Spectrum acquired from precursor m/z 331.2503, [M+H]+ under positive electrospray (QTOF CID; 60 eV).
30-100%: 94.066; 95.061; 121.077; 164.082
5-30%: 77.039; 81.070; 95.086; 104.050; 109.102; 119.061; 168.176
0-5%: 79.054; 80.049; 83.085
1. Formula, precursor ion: C19H31N4O+
2. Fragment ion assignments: 168.176 C11H22N+, 164.082 C8H10N3O+, 121.077 C7H9N2+, 109.102 C8H13+, 104.050 C7H6N+, 95.061 C5H7N2+, 94.066 C6H8N+, 77.039 C6H5+
3. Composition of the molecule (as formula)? C19H30N4O
4. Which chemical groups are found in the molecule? urea, imidazole
5. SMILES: O=C(NC1CCc2[nH]cnc2C1)N1CCCC2(CCCCC2)CC1
